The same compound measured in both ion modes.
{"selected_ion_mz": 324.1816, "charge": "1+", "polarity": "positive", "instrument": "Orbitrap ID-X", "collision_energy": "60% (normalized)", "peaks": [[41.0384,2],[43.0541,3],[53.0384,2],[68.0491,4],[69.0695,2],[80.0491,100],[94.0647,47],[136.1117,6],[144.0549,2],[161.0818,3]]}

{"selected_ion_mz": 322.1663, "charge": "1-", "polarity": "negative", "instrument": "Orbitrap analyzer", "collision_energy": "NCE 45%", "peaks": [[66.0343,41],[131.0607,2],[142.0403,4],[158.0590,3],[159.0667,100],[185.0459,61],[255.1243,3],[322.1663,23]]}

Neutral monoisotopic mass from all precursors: 323.1743 from 324.1816 as [M+H]+, 323.1736 from 322.1663 as [M-H]-.
Question: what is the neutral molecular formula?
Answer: C18H21N5O
Question: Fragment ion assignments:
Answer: from the [M-H]- precursor, 185.0459 C9H5N4O-, 159.0667 C8H7N4-, 158.0590 C8H6N4-, 142.0403 C8H4N3-, 66.0343 C4H4N-
Question: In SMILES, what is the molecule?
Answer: CC(C)CC(C(=O)Nc1cccc(-c2ncn[nH]2)c1)n1cccc1
